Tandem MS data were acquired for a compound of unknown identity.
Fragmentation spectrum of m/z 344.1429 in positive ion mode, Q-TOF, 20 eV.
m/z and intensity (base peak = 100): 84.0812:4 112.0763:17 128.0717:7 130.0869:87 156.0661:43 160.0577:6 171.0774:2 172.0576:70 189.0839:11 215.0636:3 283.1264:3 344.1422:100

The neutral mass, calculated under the [M+H]+ assumption, is 344.1429 - 1.0073 = 343.1356 Da.
The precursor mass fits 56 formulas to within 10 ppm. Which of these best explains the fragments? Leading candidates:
C9H23FN7O2PS +0.2 ppm, 100%
C10H17N9O5 +1.0 ppm, 100%
C15H19F2N3O4 +3.7 ppm, 100%
Peak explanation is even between C15H19F2N3O4 and C10H17N9O5. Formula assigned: C15H19F2N3O4 (+3.7 ppm, RDBE 7).
The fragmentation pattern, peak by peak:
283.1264 C14H17F2N2O2+, loss of CH3NO2
189.0839 C8H11F2N2O+, loss of C7H9NO3
172.0576 C8H8F2NO+, loss of C7H12N2O3
160.0577 C7H8F2NO+, loss of C8H12N2O3
130.0869 C6H12NO2+, loss of C9H8F2N2O2
128.0717 C6H10NO2+, loss of C9H10F2N2O2
112.0763 C6H10NO+, loss of C9H10F2N2O3
84.0812 C5H10N+, loss of C10H10F2N2O4; tetrahydropyridinium (piperidine type)
Structural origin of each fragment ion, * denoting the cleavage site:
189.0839 *NCc1cccnc1OCC(F)F
172.0576 *Cc1cccnc1OCC(F)F
160.0577 *c1cccnc1OCC(F)F
130.0869 *N1CCC(C(=O)O)CC1
We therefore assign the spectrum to O=C(O)C1CCN(C(=O)NCc2cccnc2OCC(F)F)CC1, a compound of formula C15H19F2N3O4.
